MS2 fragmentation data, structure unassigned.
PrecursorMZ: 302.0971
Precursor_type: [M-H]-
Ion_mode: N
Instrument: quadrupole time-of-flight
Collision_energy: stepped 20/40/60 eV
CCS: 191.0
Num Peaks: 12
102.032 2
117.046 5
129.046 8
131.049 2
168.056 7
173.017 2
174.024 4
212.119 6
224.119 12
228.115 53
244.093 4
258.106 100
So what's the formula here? C15H17N3O2S. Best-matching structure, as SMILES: O=C(O)CSc1nc2ccccc2nc1N1CCCCC1.
